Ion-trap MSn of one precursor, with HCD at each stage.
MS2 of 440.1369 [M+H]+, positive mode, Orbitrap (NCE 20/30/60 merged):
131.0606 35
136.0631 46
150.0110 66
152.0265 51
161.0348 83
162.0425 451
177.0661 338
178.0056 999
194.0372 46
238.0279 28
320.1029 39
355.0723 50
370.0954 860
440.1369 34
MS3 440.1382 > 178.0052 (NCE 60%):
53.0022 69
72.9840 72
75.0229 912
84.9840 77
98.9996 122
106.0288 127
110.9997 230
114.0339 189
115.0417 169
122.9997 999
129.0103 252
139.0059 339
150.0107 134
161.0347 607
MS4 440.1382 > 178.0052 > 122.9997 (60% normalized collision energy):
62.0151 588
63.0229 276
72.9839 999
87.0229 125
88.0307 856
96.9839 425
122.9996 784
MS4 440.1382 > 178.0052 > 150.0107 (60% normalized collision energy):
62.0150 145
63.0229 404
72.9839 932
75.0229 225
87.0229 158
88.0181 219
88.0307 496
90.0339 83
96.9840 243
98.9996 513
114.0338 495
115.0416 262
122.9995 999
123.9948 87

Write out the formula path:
C23H23ClN3O4+ -(C14H18N2O3)-> C9H5ClNO+ -(C2HNO)-> C7H4Cl+
C23H23ClN3O4+ -(C14H18N2O3)-> C9H5ClNO+ -(CO)-> C8H5ClN+
1. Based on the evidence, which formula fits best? C23H22ClN3O4
2. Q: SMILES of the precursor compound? c1cccc(-c2noc(C)c2C(=O)Nc2ccc3c(c2)OCC(C)(C)C(=O)N3C)c1Cl
